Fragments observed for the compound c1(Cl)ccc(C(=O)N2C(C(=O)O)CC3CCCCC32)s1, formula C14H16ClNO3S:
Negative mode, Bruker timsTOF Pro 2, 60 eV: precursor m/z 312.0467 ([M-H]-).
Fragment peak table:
strong (>30%): 80.9813 79.9735 107.9679
medium (5-30%): 232.0810 120.9991 163.0101 108.9755 189.0254 150.0016 148.9948
weak (<5%): 176.0171 109.9837 162.0025 202.0316 136.9935 204.0837
Ion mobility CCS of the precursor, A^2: 171.8
